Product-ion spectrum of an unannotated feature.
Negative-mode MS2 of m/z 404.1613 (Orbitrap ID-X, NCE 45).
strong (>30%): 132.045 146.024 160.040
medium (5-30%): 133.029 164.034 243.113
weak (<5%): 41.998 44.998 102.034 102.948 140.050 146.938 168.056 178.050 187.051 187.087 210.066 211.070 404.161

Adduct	[M-H]-
Neutral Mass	405.1689
Precursor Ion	C23H22N3O4-
Fragments	160.040 C9H6NO2-; 146.024 C8H4NO2-; 132.045 C8H6NO-
Diagnostic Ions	41.998 = cyanate
Formula	C23H23N3O4
Rdbe	14
Groups	amide; lactam; imide; benzene ring
Smiles	CC(C)CN1C(=O)CCc2cc(NC(=O)CN3C(=O)c4ccccc4C3=O)ccc21
